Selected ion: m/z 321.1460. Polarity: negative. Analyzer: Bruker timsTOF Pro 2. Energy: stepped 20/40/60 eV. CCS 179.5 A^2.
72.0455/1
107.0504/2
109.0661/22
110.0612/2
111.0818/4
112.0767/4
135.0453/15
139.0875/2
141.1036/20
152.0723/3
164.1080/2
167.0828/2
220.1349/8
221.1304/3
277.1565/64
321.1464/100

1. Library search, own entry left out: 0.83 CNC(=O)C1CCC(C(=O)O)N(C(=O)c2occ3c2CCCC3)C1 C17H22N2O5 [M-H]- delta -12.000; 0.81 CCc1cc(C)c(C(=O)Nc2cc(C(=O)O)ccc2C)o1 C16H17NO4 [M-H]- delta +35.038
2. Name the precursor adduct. [M-H]-
3. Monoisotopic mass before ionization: 322.1529
4. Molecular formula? C16H22N2O5
5. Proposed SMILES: CCc1oc(C(=O)N2CC(C(=O)NC)CCC2C(=O)O)cc1C
